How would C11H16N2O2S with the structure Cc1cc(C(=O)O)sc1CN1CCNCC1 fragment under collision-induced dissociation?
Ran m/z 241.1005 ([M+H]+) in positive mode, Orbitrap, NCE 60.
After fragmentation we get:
HIGH, 30-100% at m/z 111.026, 127.021, 155.016.
MID, 5-30% at m/z 44.979, 65.038, 67.054, 95.049, 99.026.
